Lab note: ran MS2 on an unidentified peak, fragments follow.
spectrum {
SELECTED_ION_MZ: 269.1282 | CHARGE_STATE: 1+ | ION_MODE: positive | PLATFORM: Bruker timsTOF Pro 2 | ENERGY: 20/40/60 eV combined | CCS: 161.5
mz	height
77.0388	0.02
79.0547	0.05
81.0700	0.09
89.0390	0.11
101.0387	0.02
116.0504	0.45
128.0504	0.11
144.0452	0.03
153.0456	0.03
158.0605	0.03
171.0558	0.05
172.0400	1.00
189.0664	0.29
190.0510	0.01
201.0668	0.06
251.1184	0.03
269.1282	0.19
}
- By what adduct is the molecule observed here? [M+H]+
- Which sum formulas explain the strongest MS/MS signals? 189.0664 C10H9N2O2+, 172.0400 C10H6NO2+, 128.0504 C9H6N+, 116.0504 C8H6N+, 81.0700 C6H9+
- Suggest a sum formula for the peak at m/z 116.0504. C8H6N+
- Class-specific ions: 77.0388 = phenyl
- Which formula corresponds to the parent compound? C16H16N2O2
- Which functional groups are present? amide; benzene ring; pyridine
- Suggested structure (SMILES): O=C(NCC1C2CCC21)c1cc2ccccc2[nH]c1=O
